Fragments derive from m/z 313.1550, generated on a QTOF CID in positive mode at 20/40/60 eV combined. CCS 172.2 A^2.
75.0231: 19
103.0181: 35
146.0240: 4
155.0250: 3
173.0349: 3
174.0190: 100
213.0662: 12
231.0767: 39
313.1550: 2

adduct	[M+H]+
candidate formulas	C18H20N2O3 (+1.1 ppm), C11H20N8OS (-1.1 ppm), C16H22F2N2S (+1.8 ppm), C13H26F2N2S2 (-9.0 ppm), C15H24N2O3S (-9.7 ppm); 37 CHNOPSFCl formulas within 10 ppm
formula	C18H20N2O3
fragments	231.0767 C12H11N2O3+; 213.0662 C12H9N2O2+; 174.0190 C9H4NO3+; 103.0181 C7H3O+; 75.0231 C6H3+
groups	amide, imide, benzene ring
smiles	C1CCCC(N(C(=O)c2cccc3c2C(=O)NC3=O)C2CC2)C1
name	N-cyclohexyl-N-cyclopropyl-1,3-dioxo-2,3-dihydro-1H-isoindole-4-carboxamide
